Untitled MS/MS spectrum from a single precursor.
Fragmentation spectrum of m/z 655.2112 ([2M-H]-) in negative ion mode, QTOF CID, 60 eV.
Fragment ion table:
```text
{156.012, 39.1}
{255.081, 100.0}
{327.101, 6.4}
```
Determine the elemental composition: C14H20N2O5S. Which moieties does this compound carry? carboxylic acid; amide; sulfonamide; benzene ring. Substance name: 3-[N-(2-methylpropyl)-1-(4-sulfamoylphenyl)formamido]propanoic acid. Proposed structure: CC(C)CN(CCC(=O)O)C(=O)c1ccc(S(N)(=O)=O)cc1.
